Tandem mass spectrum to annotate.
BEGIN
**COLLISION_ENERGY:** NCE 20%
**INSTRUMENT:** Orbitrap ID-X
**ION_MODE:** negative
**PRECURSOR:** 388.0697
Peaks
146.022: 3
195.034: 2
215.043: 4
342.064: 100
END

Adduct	[M+HCOO]-
Neutral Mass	343.0715
Precursor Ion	C14H13F3N5O3S-
Fragments	342.064 C13H11F3N5OS-, 146.022 C6H3F3N-
Neutral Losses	CH2O2 (formic acid from the adduct) to 342.064
Formula	C13H12F3N5OS
Rdbe	9
Groups	amide; pyridine; trifluoromethyl
Smiles	Cc1nnc(N2CC(NC(=O)c3ccc(C(F)(F)F)nc3)C2)s1
